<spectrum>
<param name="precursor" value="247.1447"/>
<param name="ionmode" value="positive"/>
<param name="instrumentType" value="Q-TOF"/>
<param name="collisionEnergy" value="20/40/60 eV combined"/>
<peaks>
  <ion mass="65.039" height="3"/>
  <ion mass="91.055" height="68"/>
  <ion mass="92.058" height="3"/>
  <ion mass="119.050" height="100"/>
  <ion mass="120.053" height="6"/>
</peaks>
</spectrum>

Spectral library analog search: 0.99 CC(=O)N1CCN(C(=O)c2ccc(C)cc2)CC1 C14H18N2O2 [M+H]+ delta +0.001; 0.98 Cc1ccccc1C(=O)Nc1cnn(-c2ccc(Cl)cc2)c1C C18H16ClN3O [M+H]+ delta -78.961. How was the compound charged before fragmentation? [M+H]+. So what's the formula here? C14H18N2O2. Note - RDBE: 7. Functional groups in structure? amide; lactam; benzene ring. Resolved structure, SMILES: O=C(c1ccccc1C)N(C)C1CCN(C)C1=O.
